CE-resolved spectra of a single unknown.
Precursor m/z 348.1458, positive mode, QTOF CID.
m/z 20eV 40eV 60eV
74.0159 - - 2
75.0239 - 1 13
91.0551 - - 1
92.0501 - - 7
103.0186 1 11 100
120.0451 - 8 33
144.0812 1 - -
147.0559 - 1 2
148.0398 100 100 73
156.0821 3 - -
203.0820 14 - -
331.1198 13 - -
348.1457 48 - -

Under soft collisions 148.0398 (C8H6NO2+) leads; under hard collisions 103.0186 (C7H3O+) leads.
{"adduct": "[M+H]+", "fragments": "331.1198 C19H15N4O2+; 203.0820 C11H11N2O2+; 148.0398 C8H6NO2+; 120.0451 C7H6NO+; 103.0186 C7H3O+; 75.0239 C6H3+", "formula": "C19H17N5O2", "smiles": "c1cc(C(N)=O)ccc1C(=O)N1CC(n2cc(-c3ccccc3)nn2)C1"}
